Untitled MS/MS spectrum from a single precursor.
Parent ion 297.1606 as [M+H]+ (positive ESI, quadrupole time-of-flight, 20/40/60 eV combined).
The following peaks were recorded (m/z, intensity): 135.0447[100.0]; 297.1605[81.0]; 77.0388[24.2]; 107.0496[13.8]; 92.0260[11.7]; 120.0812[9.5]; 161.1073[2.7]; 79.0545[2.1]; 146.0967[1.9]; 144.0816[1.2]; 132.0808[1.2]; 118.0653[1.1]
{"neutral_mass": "296.1525", "formula": "C18H20N2O2", "rdbe": "10", "smiles": "COc1ccc(C(=O)N2CCC(c3ccncc3)CC2)cc1"}
